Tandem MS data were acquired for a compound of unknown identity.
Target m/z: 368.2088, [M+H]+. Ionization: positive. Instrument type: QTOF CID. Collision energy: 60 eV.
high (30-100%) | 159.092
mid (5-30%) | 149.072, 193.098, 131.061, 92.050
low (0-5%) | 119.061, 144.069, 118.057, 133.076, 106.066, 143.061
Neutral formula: C20H25N5O2. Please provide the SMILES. n1c(CCNC(=O)c2nn(C)c3c2CC(C)OC3C)n(C)c2ccccc12.
